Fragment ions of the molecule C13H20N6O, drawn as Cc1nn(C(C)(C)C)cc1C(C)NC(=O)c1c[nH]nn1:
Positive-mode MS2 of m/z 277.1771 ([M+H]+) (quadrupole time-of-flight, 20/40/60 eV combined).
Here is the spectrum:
Ion m/z;RA;Ion
109.077;1.00;C6H9N2+
221.115;0.40;C9H13N6O+
83.062;0.08;C4H7N2+
139.062;0.07;C5H7N4O+
152.083;0.03;C7H10N3O+
82.066;0.02;
Collision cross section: 170.0
